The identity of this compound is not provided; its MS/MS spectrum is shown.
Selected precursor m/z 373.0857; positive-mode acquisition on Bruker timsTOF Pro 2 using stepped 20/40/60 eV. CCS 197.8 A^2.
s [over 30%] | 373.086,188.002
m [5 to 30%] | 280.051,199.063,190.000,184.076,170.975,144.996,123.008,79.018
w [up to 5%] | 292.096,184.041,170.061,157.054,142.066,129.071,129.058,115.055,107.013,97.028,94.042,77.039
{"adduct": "[M+H]+", "formula": "C18H16N2O5S", "smiles": "Cc1oc(C(=O)Nc2ccc(Oc3ccccc3)cc2)cc1S(N)(=O)=O"}
